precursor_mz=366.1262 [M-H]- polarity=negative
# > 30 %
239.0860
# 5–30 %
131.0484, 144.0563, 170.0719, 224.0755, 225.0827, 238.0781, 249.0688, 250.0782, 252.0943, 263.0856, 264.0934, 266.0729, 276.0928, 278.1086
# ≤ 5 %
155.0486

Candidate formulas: C20H18FN3O3 (+0.7 ppm), C10H24F3N5O2S2 (+3.1 ppm), C18H18ClN7 (+6.1 ppm), C14H23ClFN3O5 (+6.7 ppm); 89 CHNOPSFCl formulas within 10 ppm. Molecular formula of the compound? C20H18FN3O3. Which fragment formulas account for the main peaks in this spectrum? 252.0943 C15H11FN3-; 250.0782 C15H9FN3-; 238.0781 C14H9FN3-. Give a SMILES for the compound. N(C(=O)CC1COC(=O)C1)c1ccc2[nH]c(Cc3ccc(F)cc3)nc2c1. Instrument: Bruker timsTOF Pro 2. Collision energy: 60 eV. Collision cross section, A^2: 205.3.
